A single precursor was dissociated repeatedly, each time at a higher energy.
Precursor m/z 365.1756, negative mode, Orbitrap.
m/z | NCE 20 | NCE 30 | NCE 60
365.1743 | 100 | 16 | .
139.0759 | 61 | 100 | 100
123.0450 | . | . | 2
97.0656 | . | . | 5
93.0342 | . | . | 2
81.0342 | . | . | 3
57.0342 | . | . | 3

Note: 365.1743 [C23H25O4-] is the top peak at low CE, replaced by 139.0759 [C8H11O2-] once the energy is high.
ADDUCT	[M-H]-
FRAGMENTS	139.0759 C8H11O2-
FORMULA	C23H26O4
SMILES	CC1(C)CC(=O)C(C2C3=C(CC(C)(C)CC3=O)Oc3ccccc32)C(=O)C1
